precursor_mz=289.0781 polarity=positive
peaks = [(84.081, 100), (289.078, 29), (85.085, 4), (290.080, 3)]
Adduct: [M+H]+
Formula: C12H17ClN2O2S
Precursor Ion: C12H18ClN2O2S+
Fragments: 84.081 C5H10N+
Smiles: CN(C1CCNCC1)S(=O)(=O)c1ccccc1Cl
Name: 2-chloro-N-methyl-N-(piperidin-4-yl)benzene-1-sulfonamide
Instrument: Bruker timsTOF Pro 2
Collision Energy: 20 eV
